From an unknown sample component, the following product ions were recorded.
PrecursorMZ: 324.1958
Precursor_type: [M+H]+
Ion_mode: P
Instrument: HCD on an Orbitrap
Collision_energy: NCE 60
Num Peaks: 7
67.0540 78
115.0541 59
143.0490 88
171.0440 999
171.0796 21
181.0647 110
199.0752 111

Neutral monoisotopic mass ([M+H]+): 324.1958 - 1.0073 = 323.1885 Da
At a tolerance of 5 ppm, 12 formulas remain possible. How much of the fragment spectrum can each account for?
C21H25NO2 0.0 ppm, 99%
C12H27FN5O2P -0.4 ppm, 22%
C13H27ClFN5O -0.9 ppm, 81%
C11H23F2N7O2 +1.2 ppm, 22%
C14H22FN7O +4.8 ppm, 15%
Most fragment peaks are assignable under C21H25NO2, so it is kept (0.0 ppm, RDBE 10).
Interpretation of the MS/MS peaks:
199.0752 C13H11O2+, loss of C8H15N
181.0647 C13H9O+, loss of C8H17NO
171.0440 C11H7O2+, loss of C10H19N
143.0490 C10H7O+, loss of C11H19NO
115.0541 C9H7+, loss of C12H19NO2
67.0540 C5H7+, loss of C16H19NO2
Fragment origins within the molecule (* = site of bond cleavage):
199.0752 *C(=O)c1c(OCC)ccc2ccccc12
171.0440 *Oc1ccc2ccccc2c1C(*)=O
143.0490 *Oc1ccc2ccccc2c1*
These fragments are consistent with N-[2-(1-cyclohexen-1-yl)ethyl]-2-ethoxy-1-naphthamide, C21H25NO2 (CCOc1ccc2ccccc2c1C(=O)NCCC1=CCCCC1).
